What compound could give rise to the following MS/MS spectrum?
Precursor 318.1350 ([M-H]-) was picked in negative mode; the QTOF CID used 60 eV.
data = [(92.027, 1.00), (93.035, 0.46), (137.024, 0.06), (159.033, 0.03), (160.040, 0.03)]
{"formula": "C17H21NO5", "smiles": "CC(C)=CCOc1cccc(C(=O)N2CCOCC2C(=O)O)c1", "name": "4-{3-[(3-methylbut-2-en-1-yl)oxy]benzoyl}morpholine-3-carboxylic acid"}
